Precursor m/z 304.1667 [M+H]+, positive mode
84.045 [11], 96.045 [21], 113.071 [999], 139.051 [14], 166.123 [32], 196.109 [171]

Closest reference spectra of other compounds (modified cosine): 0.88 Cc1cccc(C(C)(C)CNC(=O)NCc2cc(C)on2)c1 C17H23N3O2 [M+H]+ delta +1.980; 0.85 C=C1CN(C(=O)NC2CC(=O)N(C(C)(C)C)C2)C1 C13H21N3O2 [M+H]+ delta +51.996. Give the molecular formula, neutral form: C16H21N3O3. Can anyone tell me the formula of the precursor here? C16H22N3O3+. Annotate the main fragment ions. 196.109 C9H14N3O2+, 166.123 C10H16NO+, 113.071 C5H9N2O+. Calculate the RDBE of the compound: 8. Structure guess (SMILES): n1oc(C)cc1CNC(=O)NCC(C)Oc1ccccc1C. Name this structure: 3-[(5-methyl-1,2-oxazol-3-yl)methyl]-1-[2-(2-methylphenoxy)propyl]urea. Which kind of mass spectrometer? Bruker timsTOF Pro 2. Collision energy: 20 eV.
